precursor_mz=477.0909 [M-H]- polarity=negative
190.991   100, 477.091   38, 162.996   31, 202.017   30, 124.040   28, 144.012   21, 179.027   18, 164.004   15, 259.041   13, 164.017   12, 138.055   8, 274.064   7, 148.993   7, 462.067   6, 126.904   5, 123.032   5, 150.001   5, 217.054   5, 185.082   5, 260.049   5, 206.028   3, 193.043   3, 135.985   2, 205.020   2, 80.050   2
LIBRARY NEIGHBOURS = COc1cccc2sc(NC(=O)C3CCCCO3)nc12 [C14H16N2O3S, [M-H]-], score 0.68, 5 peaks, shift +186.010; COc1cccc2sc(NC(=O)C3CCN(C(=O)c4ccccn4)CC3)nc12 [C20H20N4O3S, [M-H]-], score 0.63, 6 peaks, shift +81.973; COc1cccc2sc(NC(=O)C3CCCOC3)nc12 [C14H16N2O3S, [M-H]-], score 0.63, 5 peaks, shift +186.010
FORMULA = C20H22N4O6S2
GROUPS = ester, amide, methoxy, sulfonamide, benzene ring, pyrrolidine, thiazole
SMILES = COC(=O)c1cc(S(=O)(=O)N2CCCC2C(=O)Nc2nc3ccc(OC)cc3s2)cn1C
INSTRUMENT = Orbitrap ID-X
COLLISION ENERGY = stepped or merged NCE 20/45/60
